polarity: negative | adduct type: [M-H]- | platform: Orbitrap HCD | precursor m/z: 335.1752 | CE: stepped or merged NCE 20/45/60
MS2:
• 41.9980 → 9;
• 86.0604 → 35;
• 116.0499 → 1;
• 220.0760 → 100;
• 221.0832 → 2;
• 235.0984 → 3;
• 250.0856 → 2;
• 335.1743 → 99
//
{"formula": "C21H24N2O2", "groups": "amide; methoxy; benzene ring; indole", "smiles": "COc1ccc(C(CNC(=O)C(C)C)c2c[nH]c3ccccc23)cc1"}
